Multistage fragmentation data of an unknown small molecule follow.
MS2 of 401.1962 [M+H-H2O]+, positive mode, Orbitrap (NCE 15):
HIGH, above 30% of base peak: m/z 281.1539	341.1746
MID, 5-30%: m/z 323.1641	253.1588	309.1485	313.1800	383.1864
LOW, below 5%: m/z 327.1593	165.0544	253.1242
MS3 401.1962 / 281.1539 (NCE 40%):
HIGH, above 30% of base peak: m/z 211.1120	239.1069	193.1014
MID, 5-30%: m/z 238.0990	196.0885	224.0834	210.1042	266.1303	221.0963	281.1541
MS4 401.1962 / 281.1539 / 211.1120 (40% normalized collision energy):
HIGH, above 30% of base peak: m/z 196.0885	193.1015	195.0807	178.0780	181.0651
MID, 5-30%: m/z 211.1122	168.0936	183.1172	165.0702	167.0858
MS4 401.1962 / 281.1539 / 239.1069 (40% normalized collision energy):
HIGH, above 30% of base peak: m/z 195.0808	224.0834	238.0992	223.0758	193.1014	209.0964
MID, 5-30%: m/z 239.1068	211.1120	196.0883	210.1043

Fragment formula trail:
C23H29O6+, minus C4H8O4 gives C19H21O2+, minus C4H6O gives C15H15O+
C23H29O6+, minus C4H8O4 gives C19H21O2+, minus C3H6 gives C16H15O2+
- Anyone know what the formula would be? C23H30O7
- Which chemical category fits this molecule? Diterpenoids
- Structure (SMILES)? COC(=O)C1(C)CCC(=O)C2(C)c3c(O)cc(C(C)C)cc3C(O)C(OC(C)=O)C12
